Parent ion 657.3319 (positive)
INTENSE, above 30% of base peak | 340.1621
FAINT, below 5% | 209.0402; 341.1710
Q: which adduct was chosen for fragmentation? [2M+Na]+. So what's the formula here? C15H22F3N3O. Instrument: Bruker timsTOF Pro 2. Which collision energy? 60 eV. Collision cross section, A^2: 241.3.
